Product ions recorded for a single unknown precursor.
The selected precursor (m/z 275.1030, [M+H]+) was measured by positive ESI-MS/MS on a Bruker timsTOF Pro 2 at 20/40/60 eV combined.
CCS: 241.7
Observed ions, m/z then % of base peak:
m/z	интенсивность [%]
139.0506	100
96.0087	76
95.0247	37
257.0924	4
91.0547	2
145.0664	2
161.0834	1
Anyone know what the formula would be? C14H14N2O4. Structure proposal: O=C(c1cocn1)N1CCOc2ccccc2C1CO.
